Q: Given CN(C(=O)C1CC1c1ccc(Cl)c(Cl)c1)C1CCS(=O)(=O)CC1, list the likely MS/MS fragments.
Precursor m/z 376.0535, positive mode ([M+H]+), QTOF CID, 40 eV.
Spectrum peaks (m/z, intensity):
* 212.987 -> 4 "C10H7Cl2O+"
* 184.992 -> 4 "C9H7Cl2+"
* 178.018 -> 100
* 177.011 -> 5 "C10H6ClO+"
* 164.074 -> 4 "C6H14NO2S+"
* 150.023 -> 7
* 149.016 -> 9 "C9H6Cl+"
* 115.055 -> 4 "C9H7+"
CCS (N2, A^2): 192.4
